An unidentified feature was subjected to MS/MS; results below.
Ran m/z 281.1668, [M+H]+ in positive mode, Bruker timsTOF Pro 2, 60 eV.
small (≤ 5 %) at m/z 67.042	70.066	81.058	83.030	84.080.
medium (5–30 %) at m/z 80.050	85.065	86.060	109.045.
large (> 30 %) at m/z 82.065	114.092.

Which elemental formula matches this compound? C15H21FN2O2
Putative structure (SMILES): COCC1(C(=O)N(C)Cc2ccccc2F)CCCN1
Exam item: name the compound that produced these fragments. N-[(2-fluorophenyl)methyl]-2-(methoxymethyl)-N-methylpyrrolidine-2-carboxamide
